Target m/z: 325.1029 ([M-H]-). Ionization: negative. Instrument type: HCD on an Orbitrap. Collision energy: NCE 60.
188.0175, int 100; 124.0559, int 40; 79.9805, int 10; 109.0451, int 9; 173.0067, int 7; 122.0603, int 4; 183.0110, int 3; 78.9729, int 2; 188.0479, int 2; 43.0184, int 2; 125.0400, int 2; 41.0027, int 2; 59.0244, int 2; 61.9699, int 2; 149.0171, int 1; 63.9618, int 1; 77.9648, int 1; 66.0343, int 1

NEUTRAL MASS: 326.1100
CANDIDATE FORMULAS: C15H19FN2O3S (+0.4 ppm), C16H23O3PS (-1.2 ppm), C11H18N8S2 (+1.8 ppm), C14H18N2O7 (-3.8 ppm), C10H23ClN6S2 (-3.8 ppm); 29 CHNOPSFCl formulas within 5 ppm
FORMULA: C15H19FN2O3S
SMILES: Cc1cc(S(=O)(=O)NCCC(O)c2cccn2C)ccc1F
